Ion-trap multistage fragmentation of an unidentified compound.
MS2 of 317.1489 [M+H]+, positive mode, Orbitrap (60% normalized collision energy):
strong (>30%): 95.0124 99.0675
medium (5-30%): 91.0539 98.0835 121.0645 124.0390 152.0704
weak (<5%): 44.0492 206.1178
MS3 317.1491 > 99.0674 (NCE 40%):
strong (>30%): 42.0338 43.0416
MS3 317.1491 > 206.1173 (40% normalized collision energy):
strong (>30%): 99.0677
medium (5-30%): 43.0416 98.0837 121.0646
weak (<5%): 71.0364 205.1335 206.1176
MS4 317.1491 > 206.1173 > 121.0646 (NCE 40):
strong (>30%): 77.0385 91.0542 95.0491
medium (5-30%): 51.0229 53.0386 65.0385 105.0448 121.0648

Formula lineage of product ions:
C17H21N2O4+ -(C12H12NO3)-> C5H9NO+
C17H21N2O4+ -(C5H5NO2)-> C12H16NO2+ -(C4H7NO)-> C8H9O+
Determine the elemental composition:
C17H20N2O4
Compound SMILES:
Cc1ccccc1OCC(=O)NCCCNC(=O)c1ccco1
